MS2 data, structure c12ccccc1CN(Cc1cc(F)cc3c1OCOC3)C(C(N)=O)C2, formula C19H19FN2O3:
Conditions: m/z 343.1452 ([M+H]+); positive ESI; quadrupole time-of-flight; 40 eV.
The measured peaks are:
- abundant (>30%): 137.0399
- less abundant (5-30%): 109.0451 130.0654 131.0729 268.1134
- low abundance (<5%): 83.0294 139.0531 167.0503
CCS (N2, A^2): 176.1
